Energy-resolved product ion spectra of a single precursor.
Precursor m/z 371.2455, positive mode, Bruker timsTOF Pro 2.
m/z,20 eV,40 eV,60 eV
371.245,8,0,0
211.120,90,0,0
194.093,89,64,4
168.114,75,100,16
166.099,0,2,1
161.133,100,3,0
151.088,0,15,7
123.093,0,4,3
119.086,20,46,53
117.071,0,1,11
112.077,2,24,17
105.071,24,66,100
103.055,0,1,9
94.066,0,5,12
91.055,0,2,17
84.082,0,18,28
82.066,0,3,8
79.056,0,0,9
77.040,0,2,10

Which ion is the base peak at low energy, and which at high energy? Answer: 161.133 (C12H17+) and 105.071 (C8H9+), respectively.
{"adduct": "[M+H]+", "fragments": "211.120 C9H15N4O2+, 194.093 C9H12N3O2+, 168.114 C8H14N3O+, 161.133 C12H17+, 151.088 C8H11N2O+, 112.077 C6H10NO+, 105.071 C8H9+, 94.066 C6H8N+", "formula": "C21H30N4O2", "smiles": "Cc1cccc(C(NC(=O)N2CCC(c3nc(C)no3)CC2)C(C)(C)C)c1"}
